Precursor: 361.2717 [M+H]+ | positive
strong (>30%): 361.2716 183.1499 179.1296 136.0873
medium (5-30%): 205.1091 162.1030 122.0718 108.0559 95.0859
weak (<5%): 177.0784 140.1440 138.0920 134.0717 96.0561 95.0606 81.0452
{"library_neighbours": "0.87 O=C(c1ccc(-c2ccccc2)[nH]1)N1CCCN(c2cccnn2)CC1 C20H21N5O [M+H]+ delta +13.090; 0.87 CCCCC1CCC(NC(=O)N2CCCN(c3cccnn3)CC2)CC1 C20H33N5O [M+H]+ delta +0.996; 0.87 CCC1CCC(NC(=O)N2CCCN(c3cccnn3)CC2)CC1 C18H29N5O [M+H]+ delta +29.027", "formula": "C19H32N6O", "precursor_ion": "C19H33N6O+", "fragments": "183.1499 C10H19N2O+; 179.1296 C9H15N4+; 136.0873 C7H10N3+", "smiles": "CN(C)CC1CCC(NC(=O)N2CCCN(c3cccnn3)CC2)CC1", "name": "N-{4-[(dimethylamino)methyl]cyclohexyl}-4-(pyridazin-3-yl)-1,4-diazepane-1-carboxamide", "instrument": "Bruker timsTOF Pro 2", "collision_energy": "20/40/60 eV combined", "ccs": "179.3"}
